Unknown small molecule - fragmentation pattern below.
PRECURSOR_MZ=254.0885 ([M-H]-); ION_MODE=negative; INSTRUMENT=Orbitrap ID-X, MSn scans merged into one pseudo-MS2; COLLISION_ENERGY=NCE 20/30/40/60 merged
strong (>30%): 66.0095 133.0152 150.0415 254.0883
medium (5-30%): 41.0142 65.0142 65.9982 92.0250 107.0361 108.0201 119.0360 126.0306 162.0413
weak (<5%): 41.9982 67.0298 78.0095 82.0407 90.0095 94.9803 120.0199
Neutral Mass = 255.0968
Precursor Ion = C9H12N5O4-
Fragments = 162.0413 C6H4N5O-; 150.0415 C5H4N5O-; 133.0152 C5HN4O-; 119.0360 C5H3N4-; 107.0361 C4H3N4-; 41.9982 CNO-
Diagnostic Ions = 41.9982 = cyanate
Formula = C9H13N5O4
Rdbe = 6
Class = Organoheterocyclic compounds > Imidazopyrimidines > Purines and purine derivatives
Np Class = Alkaloids; Pseudoalkaloids
Groups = alcohol; imidazole; pyrimidine
Smiles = Nc1nc(=O)c2ncn(COC(CO)CO)c2[nH]1
Name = Ganciclovir
Reported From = Homo sapiens, Acremonium persicinum
